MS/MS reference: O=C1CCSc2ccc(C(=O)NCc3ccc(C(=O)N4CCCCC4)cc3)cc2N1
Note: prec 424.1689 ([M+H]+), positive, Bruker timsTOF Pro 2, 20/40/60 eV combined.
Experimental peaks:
84.0806 6 <C5H10N+>, 91.0544 36 <C7H7+>, 174.1280 16 <C12H16N+>, 178.0325 4 <C9H8NOS+>, 202.1231 23 <C13H16NO+>, 206.0274 59 <C10H8NO2S+>, 208.0251 4, 285.0683 4 <C15H13N2O2S+>, 321.0693 4 <C18H13N2O2S+>, 339.0800 100 <C18H15N2O3S+>, 341.0789 9, 424.1702 93 <C23H26N3O3S+>
Ion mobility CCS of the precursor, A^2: 197.5
